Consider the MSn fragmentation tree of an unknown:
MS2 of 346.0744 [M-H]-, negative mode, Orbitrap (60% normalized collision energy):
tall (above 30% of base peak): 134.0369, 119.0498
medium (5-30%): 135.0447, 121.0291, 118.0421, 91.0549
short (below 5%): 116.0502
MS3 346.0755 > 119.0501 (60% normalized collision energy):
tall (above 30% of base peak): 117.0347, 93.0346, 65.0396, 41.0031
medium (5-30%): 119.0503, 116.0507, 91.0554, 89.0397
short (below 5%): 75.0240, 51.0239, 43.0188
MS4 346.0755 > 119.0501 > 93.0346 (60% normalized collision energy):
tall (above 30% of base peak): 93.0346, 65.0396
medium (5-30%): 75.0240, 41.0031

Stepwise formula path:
C17H16NO5S- -(C9H9NO4S)-> C8H7O- -(C2H2)-> C6H5O-
FORMULA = C17H17NO5S
SMILES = O=C(O)c1cccc(CCNS(=O)(=O)c2ccc3c(c2)CCO3)c1
